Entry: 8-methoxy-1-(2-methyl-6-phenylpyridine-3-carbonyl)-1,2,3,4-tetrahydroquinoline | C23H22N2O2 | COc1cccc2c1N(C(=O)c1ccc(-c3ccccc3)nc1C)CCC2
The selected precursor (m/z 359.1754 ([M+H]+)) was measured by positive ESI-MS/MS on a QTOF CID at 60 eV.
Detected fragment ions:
[104.050 [0.05] [C7H6N+] 115.054 [0.13] [C9H7+] 127.055 [0.02] [C10H7+] 128.063 [0.04] [C10H8+] 141.070 [0.57] 148.077 [0.02] [C9H10NO+] 149.084 [0.02] [C9H11NO+] 151.054 [0.04] [C12H7+] 153.058 [0.05] [C11H7N+] 166.066 [0.02] [C12H8N+] 167.073 [0.47] [C12H9N+] 168.081 [1.00] [C12H10N+] 196.076 [0.15] [C13H10NO+] 271.121 [0.02] 299.154 [0.04] [C21H19N2+]]
